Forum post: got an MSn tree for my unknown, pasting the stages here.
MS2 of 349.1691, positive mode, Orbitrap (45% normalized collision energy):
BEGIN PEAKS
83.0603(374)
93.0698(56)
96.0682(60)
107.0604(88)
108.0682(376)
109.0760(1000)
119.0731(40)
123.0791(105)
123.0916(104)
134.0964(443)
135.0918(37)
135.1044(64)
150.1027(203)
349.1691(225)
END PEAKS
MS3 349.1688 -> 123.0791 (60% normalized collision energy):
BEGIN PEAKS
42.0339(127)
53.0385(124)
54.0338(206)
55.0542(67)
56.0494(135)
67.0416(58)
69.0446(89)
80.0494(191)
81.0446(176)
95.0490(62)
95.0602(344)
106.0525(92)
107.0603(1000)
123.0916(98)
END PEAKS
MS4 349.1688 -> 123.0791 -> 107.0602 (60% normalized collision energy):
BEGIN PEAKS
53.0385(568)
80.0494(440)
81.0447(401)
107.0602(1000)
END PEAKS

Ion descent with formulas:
C17H25N4O2S+ -(C11H16NO2S)-> C6H9N3+ -(H2N)-> C6H7N2+
1. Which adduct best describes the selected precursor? [M+H]+
2. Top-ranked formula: C17H24N4O2S
3. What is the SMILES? Cc1ccc(S(=O)(=O)N2CCC(c3nccn3C)C2)cc1N(C)C
